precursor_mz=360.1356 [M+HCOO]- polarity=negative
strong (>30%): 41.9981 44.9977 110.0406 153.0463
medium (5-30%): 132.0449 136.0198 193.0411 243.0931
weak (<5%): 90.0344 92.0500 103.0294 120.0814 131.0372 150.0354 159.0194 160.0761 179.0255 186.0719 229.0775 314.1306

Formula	C17H18FN3O2
Fragments	314.1306 C17H17FN3O2-; 132.0449 C8H6NO-; 110.0406 C6H5FN-; 92.0500 C6H6N-; 41.9981 CNO-
Smiles	CCN(CC(=O)Nc1ccc(F)c(C(N)=O)c1)c1ccccc1
Name	5-{2-[ethyl(phenyl)amino]acetamido}-2-fluorobenzamide
Instrument	Orbitrap ID-X
Collision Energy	NCE 60%
